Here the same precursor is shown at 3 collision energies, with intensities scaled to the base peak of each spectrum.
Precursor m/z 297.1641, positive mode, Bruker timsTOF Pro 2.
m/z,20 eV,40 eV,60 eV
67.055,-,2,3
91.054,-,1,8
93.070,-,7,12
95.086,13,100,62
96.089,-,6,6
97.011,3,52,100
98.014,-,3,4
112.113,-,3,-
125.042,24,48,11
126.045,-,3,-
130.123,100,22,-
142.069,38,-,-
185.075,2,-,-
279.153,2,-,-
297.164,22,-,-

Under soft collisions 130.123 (C7H16NO+) leads; under hard collisions 97.011 (C5H5S+) leads.
Q: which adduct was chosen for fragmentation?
[M+H]+
MS2 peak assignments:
142.069 C7H12NS+, 130.123 C7H16NO+, 125.042 C7H9S+, 97.011 C5H5S+, 95.086 C7H11+, 93.070 C7H9+
Predicted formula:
C15H24N2O2S
SMILES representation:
C1CCCC(NC(=O)NCC(C)c2ccsc2)C1CO
